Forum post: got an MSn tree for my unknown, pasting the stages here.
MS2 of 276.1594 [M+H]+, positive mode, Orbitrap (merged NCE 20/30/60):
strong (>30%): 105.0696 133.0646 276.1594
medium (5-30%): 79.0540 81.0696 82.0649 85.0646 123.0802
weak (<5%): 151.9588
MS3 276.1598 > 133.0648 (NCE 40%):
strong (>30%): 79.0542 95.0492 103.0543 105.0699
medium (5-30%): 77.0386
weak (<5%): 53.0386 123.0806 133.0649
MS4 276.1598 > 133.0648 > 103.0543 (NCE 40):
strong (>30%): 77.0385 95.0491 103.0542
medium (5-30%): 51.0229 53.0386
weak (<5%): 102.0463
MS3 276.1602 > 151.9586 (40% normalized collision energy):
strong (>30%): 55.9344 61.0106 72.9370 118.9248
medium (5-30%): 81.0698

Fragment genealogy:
C16H22NO3+ -(C7H13NO2)-> C9H9O+ -(CH2O)-> C8H7+
Question: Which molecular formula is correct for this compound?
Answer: C16H21NO3
Question: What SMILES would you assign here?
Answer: Cc1cccc(C(=O)N2CCC(CC(=O)O)CC2)c1C
